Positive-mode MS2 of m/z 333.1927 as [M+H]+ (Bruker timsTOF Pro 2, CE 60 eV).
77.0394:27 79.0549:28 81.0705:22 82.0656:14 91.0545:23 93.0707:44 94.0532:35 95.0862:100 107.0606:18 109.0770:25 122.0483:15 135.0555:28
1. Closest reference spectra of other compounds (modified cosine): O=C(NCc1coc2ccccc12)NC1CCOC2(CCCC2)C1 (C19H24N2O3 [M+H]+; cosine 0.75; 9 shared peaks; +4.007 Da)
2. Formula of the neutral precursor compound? C17H24N4O3
3. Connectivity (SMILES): CN1C(=O)COC(C(=O)N2CCC3(CCC3)C2)C1c1cnn(C)c1
